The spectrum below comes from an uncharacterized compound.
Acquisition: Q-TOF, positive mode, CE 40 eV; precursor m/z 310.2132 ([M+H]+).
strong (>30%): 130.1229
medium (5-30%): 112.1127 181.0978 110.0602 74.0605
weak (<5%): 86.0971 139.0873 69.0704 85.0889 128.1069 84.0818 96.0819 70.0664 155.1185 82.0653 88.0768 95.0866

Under [M+H]+, neutral M equals 310.2132 - 1.0073 = 309.2059 Da.
Q: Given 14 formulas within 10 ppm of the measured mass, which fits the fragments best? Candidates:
C9H27N9OS 0.0 ppm, 94%
C16H27N3O3 +2.2 ppm, 100%
C14H32NO4P -3.1 ppm, 92%
Assigned: C16H27N3O3; ppm error +2.2; rings + double bonds 5.
My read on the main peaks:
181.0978 C9H13N2O2+, loss of C7H15NO
139.0873 C7H11N2O+, loss of C9H17NO2
130.1229 C7H16NO+, loss of C9H12N2O2
112.1127 C7H14N+, loss of C9H14N2O3
110.0602 C6H8NO+, loss of C10H20N2O2
86.0971 C5H12N+, loss of C11H16N2O3
74.0605 C3H8NO+, loss of C13H20N2O2
The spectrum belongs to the C16H27N3O3 compound CCC1(C)CN(C(=O)NCCCc2c(C)noc2C)CCO1.
